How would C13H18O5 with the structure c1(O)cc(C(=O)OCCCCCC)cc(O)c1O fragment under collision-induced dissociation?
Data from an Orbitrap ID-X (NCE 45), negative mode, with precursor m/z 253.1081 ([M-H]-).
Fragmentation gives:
High (30-100%): 124.016 [C6H4O3-] 125.024 [C6H5O3-]
Mid (5-30%): 111.008 136.988 139.003 [C6H3O4-] 140.011 [C6H4O4-] 168.006 [C7H4O5-] 169.014 [C7H5O5-] 253.107 [C13H17O5-]
Low (0-5%): 82.006 123.008 [C6H3O3-] 127.003
